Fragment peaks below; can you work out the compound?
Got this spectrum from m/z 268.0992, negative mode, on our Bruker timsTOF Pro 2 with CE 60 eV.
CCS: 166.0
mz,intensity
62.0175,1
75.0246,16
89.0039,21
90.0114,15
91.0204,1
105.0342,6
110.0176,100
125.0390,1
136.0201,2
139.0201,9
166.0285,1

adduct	[M-H]-
formula	C13H16FNO4
smiles	COc1ccc(C(=O)NC(C(=O)O)C(C)C)cc1F
